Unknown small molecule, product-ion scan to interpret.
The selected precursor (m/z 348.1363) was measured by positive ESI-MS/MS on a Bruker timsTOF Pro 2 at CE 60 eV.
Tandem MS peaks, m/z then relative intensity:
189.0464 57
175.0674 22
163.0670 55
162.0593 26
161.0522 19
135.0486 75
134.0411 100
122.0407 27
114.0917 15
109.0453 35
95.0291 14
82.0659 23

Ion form [M+H]+; neutral M computed as 348.1363 - 1.0073 = 347.1290.
74 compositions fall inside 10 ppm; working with C17H18FN3O4 (+2.6 ppm; RDBE 10).
Explained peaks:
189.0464 C10H6FN2O+, loss of C7H13NO3
163.0670 C9H8FN2+, loss of C8H11NO4
162.0593 C9H7FN2+, loss of C8H12NO4
161.0522 C9H6FN2+, loss of C8H13NO4
114.0917 C6H12NO+, loss of C11H7FN2O3
109.0453 C7H6F+, loss of C10H13N3O4; fluorobenzyl
95.0291 C6H4F+, loss of C11H15N3O4
82.0659 C5H8N+, loss of C12H11FN2O4
Fragment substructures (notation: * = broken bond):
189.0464 *C(=O)c1cncn1-c1ccc(F)cc1
163.0670 *c1cncn1-c1ccc(F)cc1
162.0593 *c1cncn1-c1ccc(F)cc1
161.0522 *c1cncn1-c1ccc(F)cc1
The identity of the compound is COCC1(C(=O)O)CCCN1C(=O)c1cncn1-c1ccc(F)cc1, formula C17H18FN3O4.
